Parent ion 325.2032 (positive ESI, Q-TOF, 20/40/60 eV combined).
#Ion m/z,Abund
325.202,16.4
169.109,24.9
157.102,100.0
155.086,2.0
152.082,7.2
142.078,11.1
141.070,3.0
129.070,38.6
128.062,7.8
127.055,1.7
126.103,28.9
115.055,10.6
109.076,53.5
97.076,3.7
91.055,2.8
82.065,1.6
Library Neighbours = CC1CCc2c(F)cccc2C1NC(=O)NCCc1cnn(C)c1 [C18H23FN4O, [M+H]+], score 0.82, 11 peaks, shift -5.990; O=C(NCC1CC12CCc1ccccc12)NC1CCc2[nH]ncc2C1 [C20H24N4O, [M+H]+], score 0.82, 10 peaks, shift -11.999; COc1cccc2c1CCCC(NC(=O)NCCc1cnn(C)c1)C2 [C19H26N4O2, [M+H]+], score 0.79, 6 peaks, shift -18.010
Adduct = [M+H]+
Formula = C19H24N4O
Precursor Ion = C19H25N4O+
Fragments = 169.109 C7H13N4O+, 157.102 C12H13+, 129.070 C10H9+, 126.103 C6H12N3+, 109.076 C6H9N2+
Smiles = c1cnn(C)c1CCNC(=O)NC1CC2CCCc3cccc1c32
